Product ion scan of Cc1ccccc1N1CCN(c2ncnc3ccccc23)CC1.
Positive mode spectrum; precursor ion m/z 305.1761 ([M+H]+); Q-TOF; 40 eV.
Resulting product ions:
#Mass, RA (%), Annotation
118.065, 10, C8H8N+
120.081, 9, C8H10N+
131.061, 89, C8H7N2+
145.076, 81, C9H9N2+
146.097, 9, C10H12N+
172.088, 100, C10H10N3+
175.124, 12, C11H15N2+
305.177, 20, C19H21N4+
CCS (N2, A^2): 176.6
